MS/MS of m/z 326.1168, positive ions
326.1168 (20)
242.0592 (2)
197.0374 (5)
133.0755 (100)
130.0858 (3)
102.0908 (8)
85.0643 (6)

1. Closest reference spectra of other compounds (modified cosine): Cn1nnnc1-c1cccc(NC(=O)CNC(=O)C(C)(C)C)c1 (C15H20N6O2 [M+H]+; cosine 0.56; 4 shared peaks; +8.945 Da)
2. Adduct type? [M+H]+
3. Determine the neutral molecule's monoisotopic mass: 325.1096
4. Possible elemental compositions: C14H19N3O4S (-0.3 ppm), C17H15F4NO (+1.7 ppm), C15H12FN7O (+2.4 ppm); 26 CHNOPSFCl formulas within 5 ppm
5. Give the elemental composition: C14H19N3O4S
6. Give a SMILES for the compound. CN1c2ccccc2N(CC(=O)NCC2CCCO2)S1(=O)=O
7. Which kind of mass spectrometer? Orbitrap ID-X
8. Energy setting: NCE 20
